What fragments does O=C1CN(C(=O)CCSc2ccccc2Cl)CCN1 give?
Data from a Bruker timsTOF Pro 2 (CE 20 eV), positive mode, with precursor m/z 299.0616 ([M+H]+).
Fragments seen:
72.045	2 C3H6NO+
73.077	3 C3H9N2+
101.072	100 C4H9N2O+
155.082	19 C7H11N2O2+
156.987	3 C7H6ClS+
171.003	23 C8H8ClS+
198.998	10 C9H8ClOS+
242.040	4 C11H13ClNOS+
299.061	8 C13H16ClN2O2S+
Ion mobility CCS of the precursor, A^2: 166.5
